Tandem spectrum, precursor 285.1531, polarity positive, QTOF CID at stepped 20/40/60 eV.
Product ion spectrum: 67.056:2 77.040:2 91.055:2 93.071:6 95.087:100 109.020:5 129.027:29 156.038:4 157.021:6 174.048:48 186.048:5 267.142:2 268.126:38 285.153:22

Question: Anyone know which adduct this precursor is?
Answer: [M+H]+
Question: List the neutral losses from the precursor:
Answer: H3N (ammonia) to 268.126
Question: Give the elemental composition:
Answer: C13H18F2N4O
Question: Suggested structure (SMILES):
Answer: NC1(CNC(=O)c2cc(C(F)F)ncn2)CCCCC1
